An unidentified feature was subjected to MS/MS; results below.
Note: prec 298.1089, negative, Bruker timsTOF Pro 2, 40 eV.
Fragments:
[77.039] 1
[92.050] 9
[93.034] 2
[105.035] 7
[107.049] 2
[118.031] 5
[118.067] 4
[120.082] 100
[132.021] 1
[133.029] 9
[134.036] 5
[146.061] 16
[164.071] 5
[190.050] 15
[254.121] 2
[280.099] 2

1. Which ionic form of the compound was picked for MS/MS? [M-H]-
2. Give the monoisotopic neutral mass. 299.1158
3. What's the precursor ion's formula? C17H16NO4-
4. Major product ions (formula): 190.050 C10H8NO3-, 146.061 C9H8NO-, 120.082 C8H10N-
5. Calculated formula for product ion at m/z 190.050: C10H8NO3-
6. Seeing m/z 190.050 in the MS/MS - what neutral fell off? C7H8O
7. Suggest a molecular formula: C17H17NO4
8. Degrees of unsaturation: 10
9. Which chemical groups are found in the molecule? carboxylic acid; amide; phenol; benzene ring
10. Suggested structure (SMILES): O=C(O)CCc1ccc(NC(=O)Cc2ccc(O)cc2)cc1
11. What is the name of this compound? 3-{4-[2-(4-hydroxyphenyl)acetamido]phenyl}propanoic acid
